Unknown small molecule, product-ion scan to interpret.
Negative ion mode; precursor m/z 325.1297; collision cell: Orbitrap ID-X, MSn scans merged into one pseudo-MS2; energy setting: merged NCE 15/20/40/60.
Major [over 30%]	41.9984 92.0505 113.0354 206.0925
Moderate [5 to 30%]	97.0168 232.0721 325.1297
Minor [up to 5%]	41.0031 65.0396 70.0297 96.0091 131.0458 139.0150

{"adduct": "[M-H]-", "formula": "C17H18N4O3", "smiles": "c1(NC(=O)CCC(=O)NNC(=O)Nc2ccccc2)ccccc1"}
